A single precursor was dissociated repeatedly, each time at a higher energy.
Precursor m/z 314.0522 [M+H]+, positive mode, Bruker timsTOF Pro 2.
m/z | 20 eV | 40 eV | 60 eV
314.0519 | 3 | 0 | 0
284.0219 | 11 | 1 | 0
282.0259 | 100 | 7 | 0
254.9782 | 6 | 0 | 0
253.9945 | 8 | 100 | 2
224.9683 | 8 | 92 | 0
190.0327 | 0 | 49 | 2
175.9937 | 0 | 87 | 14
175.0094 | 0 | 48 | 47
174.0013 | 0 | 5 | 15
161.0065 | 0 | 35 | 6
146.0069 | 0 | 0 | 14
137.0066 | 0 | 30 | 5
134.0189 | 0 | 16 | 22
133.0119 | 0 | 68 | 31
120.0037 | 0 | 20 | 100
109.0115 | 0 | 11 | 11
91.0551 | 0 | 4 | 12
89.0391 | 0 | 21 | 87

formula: C13H15NO4S2
smiles: CCN(C)S(=O)(=O)c1c(C(=O)OC)sc2ccccc12
name: methyl 3-[ethyl(methyl)sulfamoyl]-1-benzothiophene-2-carboxylate
